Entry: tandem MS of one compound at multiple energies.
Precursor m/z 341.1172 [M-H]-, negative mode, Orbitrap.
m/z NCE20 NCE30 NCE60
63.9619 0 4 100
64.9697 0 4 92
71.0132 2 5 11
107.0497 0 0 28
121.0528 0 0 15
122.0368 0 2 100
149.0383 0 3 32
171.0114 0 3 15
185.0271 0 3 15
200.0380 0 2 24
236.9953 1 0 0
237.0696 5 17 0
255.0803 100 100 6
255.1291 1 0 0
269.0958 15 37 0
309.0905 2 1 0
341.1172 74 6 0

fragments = 269.0958 C12H17N2O3S-, 255.0803 C11H15N2O3S-, 237.0696 C11H13N2O2S-, 200.0380 C8H10NO3S-, 185.0271 C8H9O3S-, 171.0114 C7H7O3S-, 149.0383 C4H9N2O2S-, 121.0528 C7H7NO-
formula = C15H22N2O5S
smiles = COc1ccc(C)cc1S(=O)(=O)N1CCN(CCC(=O)O)CC1
name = 3-[4-(2-methoxy-5-methylphenyl)sulfonylpiperazin-1-yl]propanoic acid
